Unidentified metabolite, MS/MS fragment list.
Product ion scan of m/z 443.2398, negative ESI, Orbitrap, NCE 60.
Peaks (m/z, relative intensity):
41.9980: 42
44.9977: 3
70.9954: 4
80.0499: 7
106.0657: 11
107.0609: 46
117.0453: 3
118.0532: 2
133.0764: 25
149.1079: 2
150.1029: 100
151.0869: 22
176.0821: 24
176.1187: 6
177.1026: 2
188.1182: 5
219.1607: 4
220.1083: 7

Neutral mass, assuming [M+HCOO]-: 443.2398 - 44.9982 = 398.2416 Da.
Taking C21H30N6O2 from the 29 candidates at 5 ppm (-3.6 ppm error, RDBE 10).
Identify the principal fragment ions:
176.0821 C9H10N3O-, loss of C13H21N3O3
150.1029 C8H12N3-, loss of C14H19N3O4
133.0764 C8H9N2-, loss of C14H22N4O4
107.0609 C6H7N2-, loss of C16H24N4O4
41.9980 CNO-, loss of C21H31N5O3; cyanate
Cleaved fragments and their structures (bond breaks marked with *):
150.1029 *N(*)c1cc(C)nc(C(C)C)n1
133.0764 *c1cc(C)nc(C(C)C)n1
These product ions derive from CC(C)c1nc(C)cc(N2CCN(C(=O)c3n[nH]c4c3CC(C)OC4C)CC2)n1, molecular formula C21H30N6O2.
